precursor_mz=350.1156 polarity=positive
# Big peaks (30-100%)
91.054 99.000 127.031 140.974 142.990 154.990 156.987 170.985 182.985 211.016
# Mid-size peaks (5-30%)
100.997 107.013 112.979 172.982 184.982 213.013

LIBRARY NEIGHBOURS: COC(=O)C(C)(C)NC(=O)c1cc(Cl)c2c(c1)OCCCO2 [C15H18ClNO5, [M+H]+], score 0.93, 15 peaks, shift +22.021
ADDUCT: [M+H]+
CANDIDATE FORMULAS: C18H20ClNO4 (+0.7 ppm), C11H16F5N3O4 (+6.4 ppm), C13H18ClF2N5O2 (-9.7 ppm); 86 CHNOPSFCl formulas within 10 ppm
FORMULA: C18H20ClNO4
FRAGMENTS: 170.985 C7H4ClO3+, 154.990 C7H4ClO2+, 99.000 C5H4Cl+
SMILES: C#CC(NC(=O)c1cc(Cl)c2c(c1)OCCCO2)C1CCOCC1
NAME: 9-chloro-N-[1-(oxan-4-yl)prop-2-yn-1-yl]-3,4-dihydro-2H-1,5-benzodioxepine-7-carboxamide
INSTRUMENT: Bruker timsTOF Pro 2
COLLISION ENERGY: 60 eV
CCS: 183.1
